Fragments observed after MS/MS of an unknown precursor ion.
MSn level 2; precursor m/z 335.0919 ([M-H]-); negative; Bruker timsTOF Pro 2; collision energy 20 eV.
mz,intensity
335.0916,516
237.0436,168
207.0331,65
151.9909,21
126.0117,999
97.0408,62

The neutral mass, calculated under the [M-H]- assumption, is 335.0919 + 1.0073 = 336.0992 Da.
Formula: C15H17ClN4O3, +0.8 ppm, RDBE 9 (one of 91 candidates at 10 ppm).
Fragments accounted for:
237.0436 C11H10ClN2O2-, loss of C4H6N2O
207.0331 C10H8ClN2O-, loss of C5H8N2O2
126.0117 C6H5ClN-, loss of C9H11N3O3
97.0408 C4H5N2O-, loss of C11H11ClN2O2
Answer: 2-(3-chloropyridin-4-yl)-N-[(3S,4S)-4-[(1-methyl-1H-pyrazol-4-yl)oxy]oxolan-3-yl]acetamide; C15H17ClN4O3; c1c(OC2COCC2NC(=O)Cc2ccncc2Cl)cnn1C
